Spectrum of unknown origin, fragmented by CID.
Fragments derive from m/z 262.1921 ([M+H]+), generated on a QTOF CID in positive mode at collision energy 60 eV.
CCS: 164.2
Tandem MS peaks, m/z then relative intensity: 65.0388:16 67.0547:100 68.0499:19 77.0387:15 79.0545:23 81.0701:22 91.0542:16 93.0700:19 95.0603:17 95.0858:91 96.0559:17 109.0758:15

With [M+H]+ as the ion type, we get M = 262.1921 - 1.0073 = 261.1848.
We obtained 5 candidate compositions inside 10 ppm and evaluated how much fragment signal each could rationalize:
C12H24FN3O2 -1.7 ppm, 63%
C15H23N3O +2.7 ppm, 100%
C13H28NO2P -3.6 ppm, 63%
C14H28ClNO -4.3 ppm, 0%
C8H20FN9 +8.6 ppm, 92%
Fragments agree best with C15H23N3O, which has 6 rings plus double bonds and a +2.7 ppm error.
Major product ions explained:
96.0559 C4H6N3+, loss of C11H18O
95.0858 C7H11+, loss of C8H13N3O
93.0700 C7H9+, loss of C8H15N3O
81.0701 C6H9+, loss of C9H15N3O
79.0545 C6H7+, loss of C9H17N3O
68.0499 C4H6N+, loss of C11H18N2O
67.0547 C5H7+, loss of C10H17N3O
Substructures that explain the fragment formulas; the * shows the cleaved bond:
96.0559 *N(*)c1cnn(C)c1
95.0858 *C1CC2CCC1C2
93.0700 *C1CC2CCC1C2
81.0701 *CC1CCC(*)C1
Top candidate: 2-{bicyclo[2.2.1]heptan-2-yl}-N-ethyl-N-(1-methyl-1H-pyrazol-4-yl)acetamide, C15H23N3O, SMILES C1(CC(=O)N(CC)c2cnn(C)c2)CC2CCC1C2
